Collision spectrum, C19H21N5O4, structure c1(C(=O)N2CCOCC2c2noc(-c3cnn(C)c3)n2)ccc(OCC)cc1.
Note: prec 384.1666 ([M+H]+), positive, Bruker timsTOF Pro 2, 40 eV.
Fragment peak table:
93.0336; I=0.066 / 121.0290; I=1.000 / 149.0605; I=0.983
CCS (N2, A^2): 196.2
